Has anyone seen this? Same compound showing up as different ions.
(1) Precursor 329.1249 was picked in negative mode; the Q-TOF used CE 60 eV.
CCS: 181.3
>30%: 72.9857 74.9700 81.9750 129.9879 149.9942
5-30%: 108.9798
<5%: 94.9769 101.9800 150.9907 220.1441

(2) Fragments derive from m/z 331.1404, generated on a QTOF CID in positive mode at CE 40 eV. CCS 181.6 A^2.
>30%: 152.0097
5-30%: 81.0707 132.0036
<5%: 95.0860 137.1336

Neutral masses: 330.1322 from 329.1249 as [M-H]-; 330.1331 from 331.1404 as [M+H]+.
Formula: C14H20F2N4OS
Fragments: from the [M+H]+ precursor, 152.0097 C3H4F2N3S+; 81.0707 C6H9+
Smiles: CC1(C)C2CCC1(C)C(NC(=O)Nc1nnc(C(F)F)s1)C2
